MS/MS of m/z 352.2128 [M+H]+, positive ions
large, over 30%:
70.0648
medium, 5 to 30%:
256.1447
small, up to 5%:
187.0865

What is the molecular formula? C20H25N5O
Fragment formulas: 256.1447 C15H18N3O+, 70.0648 C4H8N+
What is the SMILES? Cc1n[nH]c(C)c1C1CCCN1C(=O)NCCc1c[nH]c2ccccc12
Instrument: Orbitrap ID-X
CE: NCE 15
